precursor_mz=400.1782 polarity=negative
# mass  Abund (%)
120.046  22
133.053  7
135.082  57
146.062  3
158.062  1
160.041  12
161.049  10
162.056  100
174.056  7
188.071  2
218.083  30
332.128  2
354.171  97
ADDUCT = [M+HCOO]-
NEUTRAL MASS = 355.1784
CANDIDATE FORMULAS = C21H25NO4 (+4.6 ppm), C16H25F4NO3 (+8.3 ppm), C16H34ClNOS2 (+8.3 ppm); 42 CHNOPSFCl formulas within 10 ppm
FORMULA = C21H25NO4
PRECURSOR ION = C22H26NO6-
SMILES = Cc1ccc(C)c(OCC(O)COc2ccc3c(c2)NC(=O)CC3)c1C
INSTRUMENT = Bruker timsTOF Pro 2
COLLISION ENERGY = 20/40/60 eV combined
CCS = 193.8
